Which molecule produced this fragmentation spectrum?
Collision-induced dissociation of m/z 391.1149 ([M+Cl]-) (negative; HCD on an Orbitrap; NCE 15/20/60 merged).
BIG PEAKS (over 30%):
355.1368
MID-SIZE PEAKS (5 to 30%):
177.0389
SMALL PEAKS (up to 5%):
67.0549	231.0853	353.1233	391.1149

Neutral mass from [M+Cl]-: 391.1149 - 34.9694 = 356.1455 Da.
Mass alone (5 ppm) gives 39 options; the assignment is C16H19F3N4O2, error -1.4 ppm, RDBE 8.
Which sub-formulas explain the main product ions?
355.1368 C16H18F3N4O2-, loss of hydrogen chloride (ClH)
231.0853 C9H10F3N4-, loss of C7H9ClO2
177.0389 C5H4F3N4-, loss of C11H15ClO2
67.0549 C5H7-, loss of C11H12ClF3N4O2
These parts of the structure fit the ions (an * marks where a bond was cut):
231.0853 *N(*)c1cc(C(F)(F)F)nc(N2CCC2C)n1
State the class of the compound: Amines
Our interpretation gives Ketohexokinase inhibitor 1 (C16H19F3N4O2): O=C(O)CC1C2CN(c3cc(C(F)(F)F)nc(N4CCC4C)n3)CC12
